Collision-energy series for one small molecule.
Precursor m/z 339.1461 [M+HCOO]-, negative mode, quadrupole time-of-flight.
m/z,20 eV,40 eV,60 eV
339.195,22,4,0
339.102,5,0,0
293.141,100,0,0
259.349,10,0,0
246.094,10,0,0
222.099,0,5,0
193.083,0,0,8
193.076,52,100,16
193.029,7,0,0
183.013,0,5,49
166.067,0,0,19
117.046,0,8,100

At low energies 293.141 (C17H17N4O-) dominates the spectrum; 117.046 (C7H5N2-) does so at high energies.
Main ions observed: 293.141 C17H17N4O-; 193.076 C13H9N2-; 117.046 C7H5N2-. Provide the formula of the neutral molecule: C17H18N4O. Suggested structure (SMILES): CCNC(=O)NCc1ccc(-n2cnc3ccccc32)cc1.
